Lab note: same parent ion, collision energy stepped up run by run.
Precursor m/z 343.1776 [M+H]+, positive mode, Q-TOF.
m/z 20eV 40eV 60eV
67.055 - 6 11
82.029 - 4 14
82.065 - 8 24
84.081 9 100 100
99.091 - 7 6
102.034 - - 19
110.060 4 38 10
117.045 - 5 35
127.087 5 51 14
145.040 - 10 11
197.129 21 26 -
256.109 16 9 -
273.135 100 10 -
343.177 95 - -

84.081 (C5H10N+) becomes the base peak at high energy, while 273.135 (C14H17N4O2+) holds that role at low energy.
Q: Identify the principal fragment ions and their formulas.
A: 273.135 C14H17N4O2+; 256.109 C14H14N3O2+; 197.129 C10H17N2O2+; 145.040 C8H5N2O+; 127.087 C6H11N2O+; 117.045 C7H5N2+; 110.060 C6H8NO+; 102.034 C7H4N+
Q: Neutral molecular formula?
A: C18H22N4O3
Q: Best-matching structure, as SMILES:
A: CC(C)C(=O)NC1CCCN(C(=O)C(=O)Nc2cccc(C#N)c2)C1
Q: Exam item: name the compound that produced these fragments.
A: N-(1-{[(3-cyanophenyl)carbamoyl]carbonyl}piperidin-3-yl)-2-methylpropanamide
